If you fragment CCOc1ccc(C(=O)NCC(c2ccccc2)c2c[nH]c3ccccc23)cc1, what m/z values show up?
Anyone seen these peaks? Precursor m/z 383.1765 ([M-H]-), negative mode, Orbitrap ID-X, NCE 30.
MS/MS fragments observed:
strong (>30%): 164.0704 [C9H10NO2-] 205.0882 [C15H11N-] 220.0753 [C15H10NO-] 383.1739 [C25H23N2O2-] | medium (5-30%): 41.9980 [CNO-] 128.0504 [C9H6N-] 132.0445 [C8H6NO-]
